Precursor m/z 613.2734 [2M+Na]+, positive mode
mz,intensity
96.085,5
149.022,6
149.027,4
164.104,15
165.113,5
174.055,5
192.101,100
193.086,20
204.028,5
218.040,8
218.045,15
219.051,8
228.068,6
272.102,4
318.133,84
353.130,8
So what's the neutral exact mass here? 295.1420
Formula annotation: C15H21NO5
Annotate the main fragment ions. 218.045 C11H8NO4+; 204.028 C10H6NO4+; 193.086 C11H13O3+; 192.101 C9H15NNaO2+; 174.055 C10H8NO2+; 164.104 C8H15NNaO+; 149.022 C6H6NaO3+
What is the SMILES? CCOC1CC(NC(=O)c2coc(C)c2)(C(=O)O)C1(C)C
Which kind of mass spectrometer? Bruker timsTOF Pro 2
Which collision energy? 60 eV
Collision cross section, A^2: 252.9
